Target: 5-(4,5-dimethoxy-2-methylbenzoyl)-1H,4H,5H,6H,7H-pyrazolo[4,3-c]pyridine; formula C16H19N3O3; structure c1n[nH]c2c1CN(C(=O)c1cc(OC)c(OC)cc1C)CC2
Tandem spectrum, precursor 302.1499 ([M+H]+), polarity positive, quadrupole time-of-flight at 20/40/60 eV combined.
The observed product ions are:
strong (>30%): 179.0707
medium (5-30%): 121.0287 136.0523 150.0665 151.0754 302.1503
weak (<5%): 107.0497 108.0574
Collision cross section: 173.6
